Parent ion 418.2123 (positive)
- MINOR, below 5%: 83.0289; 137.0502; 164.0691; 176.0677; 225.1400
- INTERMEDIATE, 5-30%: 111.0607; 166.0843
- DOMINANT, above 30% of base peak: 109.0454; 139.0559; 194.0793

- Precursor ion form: [M+H]+
- What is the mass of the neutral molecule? 417.2039
- Formulas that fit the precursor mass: C17H29ClFN7O2 (-1.2 ppm), C20H27F4N3O2 (+2.6 ppm), C22H28FN3O4 (-3.3 ppm); 100 CHNOPSFCl formulas within 10 ppm
- What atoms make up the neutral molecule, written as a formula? C20H27F4N3O2
- Which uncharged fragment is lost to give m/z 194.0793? C12H17FN2O
- In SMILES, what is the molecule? COc1ccc(F)cc1CN1CCN(C(=O)C2CCN(CC(F)(F)F)CC2)CC1
- Which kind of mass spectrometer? Bruker timsTOF Pro 2
- Which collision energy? 40 eV
- Collision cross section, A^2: 205.0
